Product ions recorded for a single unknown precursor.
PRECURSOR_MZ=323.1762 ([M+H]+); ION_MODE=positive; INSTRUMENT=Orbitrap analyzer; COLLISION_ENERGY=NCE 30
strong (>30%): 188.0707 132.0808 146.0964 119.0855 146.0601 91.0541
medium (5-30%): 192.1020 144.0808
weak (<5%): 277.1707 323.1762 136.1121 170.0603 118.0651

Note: [M+H]+ assumed; M = 323.1762 - 1.0073 = 322.1689 Da.
15 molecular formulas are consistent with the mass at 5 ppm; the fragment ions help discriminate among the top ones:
C13H22N8S +0.3 ppm, 56%
C17H23FN2O3 -1.1 ppm, 99%
C20H22N2O2 +2.5 ppm, 100%
Formula C20H22N2O2 matches the most product ion signal (+2.5 ppm, 11 rings plus double bonds).
Peak-by-peak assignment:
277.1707 C19H21N2+, loss of formic acid (or H2O + CO) (CH2O2)
192.1020 C11H14NO2+, loss of C9H9N
188.0707 C11H10NO2+, loss of C9H13N
146.0964 C10H12N+, loss of C10H11NO2
146.0601 C9H8NO+, loss of C11H15NO
144.0808 C10H10N+, loss of C10H13NO2
132.0808 C9H10N+, loss of C11H13NO2
119.0855 C9H11+, loss of C11H12N2O2
91.0541 C7H7+, loss of C13H16N2O2; benzyl/tropylium
Verdict: N-(2-phenylpropyl)tryptophan, formula C20H22N2O2, SMILES CC(CNC(Cc1c[nH]c2ccccc12)C(=O)O)c1ccccc1.
